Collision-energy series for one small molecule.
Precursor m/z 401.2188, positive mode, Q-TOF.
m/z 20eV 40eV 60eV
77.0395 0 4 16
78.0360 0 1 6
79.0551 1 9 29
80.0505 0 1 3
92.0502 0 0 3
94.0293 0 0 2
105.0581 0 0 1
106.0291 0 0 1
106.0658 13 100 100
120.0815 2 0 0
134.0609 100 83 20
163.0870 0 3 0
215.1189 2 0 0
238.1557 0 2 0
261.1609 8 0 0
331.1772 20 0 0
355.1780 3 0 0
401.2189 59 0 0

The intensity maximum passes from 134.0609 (C8H8NO+) at low energy to 106.0658 (C7H8N+) at high energy.
In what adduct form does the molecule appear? [M+H]+
Proposed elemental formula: C21H28N4O4
Connectivity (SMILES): CCOC1(c2nc(C3CCCO3)no2)CCN(C(=O)c2cccn2C2CC2)CC1
